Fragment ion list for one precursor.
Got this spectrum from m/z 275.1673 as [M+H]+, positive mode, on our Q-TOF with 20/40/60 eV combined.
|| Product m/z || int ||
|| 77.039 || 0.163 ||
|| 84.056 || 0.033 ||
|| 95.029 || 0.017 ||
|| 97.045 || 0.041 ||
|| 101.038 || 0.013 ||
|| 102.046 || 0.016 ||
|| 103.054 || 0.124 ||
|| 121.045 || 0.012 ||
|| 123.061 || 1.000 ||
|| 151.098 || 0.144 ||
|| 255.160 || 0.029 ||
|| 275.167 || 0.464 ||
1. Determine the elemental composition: C15H19FN4
2. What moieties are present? tertiary amine; benzene ring; pyrrolidine; aryl fluoride
3. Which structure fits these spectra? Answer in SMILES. c1(C)nc(C2CCN(Cc3ccc(F)c(C)c3)C2)n[nH]1
